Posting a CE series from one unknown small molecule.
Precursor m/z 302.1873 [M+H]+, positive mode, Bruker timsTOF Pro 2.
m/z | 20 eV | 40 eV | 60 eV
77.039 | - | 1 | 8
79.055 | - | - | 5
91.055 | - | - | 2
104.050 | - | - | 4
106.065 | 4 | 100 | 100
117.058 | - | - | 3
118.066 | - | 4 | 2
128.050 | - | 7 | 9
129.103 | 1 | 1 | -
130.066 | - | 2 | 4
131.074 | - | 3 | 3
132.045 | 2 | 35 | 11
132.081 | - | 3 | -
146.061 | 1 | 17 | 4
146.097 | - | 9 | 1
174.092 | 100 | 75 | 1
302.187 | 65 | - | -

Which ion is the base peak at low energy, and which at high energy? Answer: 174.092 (C11H12NO+) and 106.065 (C7H8N+), respectively.
{"fragments": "174.092 C11H12NO+, 146.061 C9H8NO+, 132.045 C8H6NO+, 106.065 C7H8N+", "formula": "C17H23N3O2", "name": "N-{2-[(4-acetylpiperazin-1-yl)methyl]phenyl}cyclopropanecarboxamide", "smiles": "CC(=O)N1CCN(Cc2ccccc2NC(=O)C2CC2)CC1"}
